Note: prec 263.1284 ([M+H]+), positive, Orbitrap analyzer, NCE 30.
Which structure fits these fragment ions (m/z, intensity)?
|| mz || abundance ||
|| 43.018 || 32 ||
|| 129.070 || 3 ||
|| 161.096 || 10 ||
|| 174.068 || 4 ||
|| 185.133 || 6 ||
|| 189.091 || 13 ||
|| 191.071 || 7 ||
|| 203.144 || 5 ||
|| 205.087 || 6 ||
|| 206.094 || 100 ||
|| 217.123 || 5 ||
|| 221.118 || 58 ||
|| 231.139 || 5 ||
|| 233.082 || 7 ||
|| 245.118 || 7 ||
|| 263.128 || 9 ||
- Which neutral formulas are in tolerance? C12H19FO5 (-2.0 ppm), C8H15F5N4 (-2.2 ppm), C15H18O4 (+2.3 ppm); 6 CHNOPSFCl formulas within 5 ppm
- Formula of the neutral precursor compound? C15H18O4
- What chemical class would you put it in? 1-benzopyrans
- What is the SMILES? COc1cc(C(C)=O)c(OC)c2c1OC(C)(C)C=C2
